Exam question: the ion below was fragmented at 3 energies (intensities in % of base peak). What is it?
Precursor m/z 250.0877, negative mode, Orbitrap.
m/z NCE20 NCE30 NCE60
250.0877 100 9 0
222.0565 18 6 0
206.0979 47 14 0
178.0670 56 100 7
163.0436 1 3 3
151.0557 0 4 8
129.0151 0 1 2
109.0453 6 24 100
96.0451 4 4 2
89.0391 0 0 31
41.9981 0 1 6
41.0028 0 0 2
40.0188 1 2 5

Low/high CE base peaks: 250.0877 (C13H13FNO3-) / 109.0453 (C7H6F-).
1. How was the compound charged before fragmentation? [M-H]-
2. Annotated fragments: 222.0565 C11H9FNO3-, 206.0979 C12H13FNO-, 178.0670 C10H9FNO-, 109.0453 C7H6F-, 89.0391 C7H5-
3. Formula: C13H14FNO3
4. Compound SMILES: Cc1cc(F)cc(C(=O)NC2(C(=O)O)CCC2)c1
